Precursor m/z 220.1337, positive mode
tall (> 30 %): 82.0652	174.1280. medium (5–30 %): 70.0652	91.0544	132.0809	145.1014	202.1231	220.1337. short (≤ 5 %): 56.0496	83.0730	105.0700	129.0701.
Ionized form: [M+H]+
How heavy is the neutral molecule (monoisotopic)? 219.1259
Formula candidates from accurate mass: C6H17N7S (-0.9 ppm), C13H17NO2 (+2.3 ppm), C10H18FNO3 (-3.0 ppm)
Top-ranked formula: C13H17NO2
Annotated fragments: 174.1280 C12H16N+, 145.1014 C11H13+, 82.0652 C5H8N+
Key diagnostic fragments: 91.0544 = benzyl/tropylium
Sum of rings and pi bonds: 6
Identify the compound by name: a-Phenyl-4-piperidineacetic acid
Predicted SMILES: O=C(O)C(c1ccccc1)C1CCNCC1
MS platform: Orbitrap ID-X
Which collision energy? NCE 30
